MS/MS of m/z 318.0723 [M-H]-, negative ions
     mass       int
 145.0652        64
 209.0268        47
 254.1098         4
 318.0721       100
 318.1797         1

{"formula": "C15H14FN3O2S", "rdbe": "10", "smiles": "Cc1cc2[nH]ncc2cc1NS(=O)(=O)Cc1cccc(F)c1", "instrument": "Bruker timsTOF Pro 2", "collision_energy": "20/40/60 eV combined", "ccs": "170.3"}
